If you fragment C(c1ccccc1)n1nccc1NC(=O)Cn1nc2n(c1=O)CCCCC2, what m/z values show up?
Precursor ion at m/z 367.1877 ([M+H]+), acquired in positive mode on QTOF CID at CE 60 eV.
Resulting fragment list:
91.0546 100 C7H7+
96.0811 15
154.0987 3 C7H12N3O+
166.0983 18 C8H12N3O+
Ion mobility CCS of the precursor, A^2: 192.0
